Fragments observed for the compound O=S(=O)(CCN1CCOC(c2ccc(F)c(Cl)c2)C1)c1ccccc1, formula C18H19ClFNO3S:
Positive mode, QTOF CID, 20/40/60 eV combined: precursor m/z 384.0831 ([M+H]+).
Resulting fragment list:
77.0385  11, 148.0564  14, 149.0631  11, 182.0169  11, 184.0328  23, 212.0718  20, 384.0836  100
